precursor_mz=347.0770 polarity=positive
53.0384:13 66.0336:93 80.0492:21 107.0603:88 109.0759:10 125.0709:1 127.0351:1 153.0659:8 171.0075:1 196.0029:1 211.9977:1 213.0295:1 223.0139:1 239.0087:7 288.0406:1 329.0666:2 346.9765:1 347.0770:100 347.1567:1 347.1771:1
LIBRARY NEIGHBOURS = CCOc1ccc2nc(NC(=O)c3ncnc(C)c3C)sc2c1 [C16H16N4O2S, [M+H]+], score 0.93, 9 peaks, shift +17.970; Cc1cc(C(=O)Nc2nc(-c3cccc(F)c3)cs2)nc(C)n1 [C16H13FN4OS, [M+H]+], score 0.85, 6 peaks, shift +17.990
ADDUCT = [M+H]+
CANDIDATE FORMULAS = C10H20ClN2O7P (+0.2 ppm), C16H12F2N4OS (-0.8 ppm), C17H18Cl2F2O (-1.6 ppm), C13H25Cl2O2PS (+2.1 ppm), C17H13F2N2O2P (+4.2 ppm); 60 CHNOPSFCl formulas within 5 ppm
FORMULA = C16H12F2N4OS
SMILES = Cc1ncnc(C(=O)Nc2nc(-c3ccc(F)cc3F)cs2)c1C
INSTRUMENT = Orbitrap ID-X
COLLISION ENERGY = merged NCE 20/45/60
